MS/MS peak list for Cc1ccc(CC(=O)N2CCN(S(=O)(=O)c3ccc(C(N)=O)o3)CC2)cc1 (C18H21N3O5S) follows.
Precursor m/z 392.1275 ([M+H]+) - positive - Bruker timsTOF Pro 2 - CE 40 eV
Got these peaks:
83.0615 6% (C4H7N2+)
85.0770 10% (C4H9N2+)
95.0134 5% (C5H3O2+)
103.0554 4% (C8H7+)
105.0707 100% (C8H9+)
112.0401 22% (C5H6NO2+)
149.0387 7%
260.0710 14%
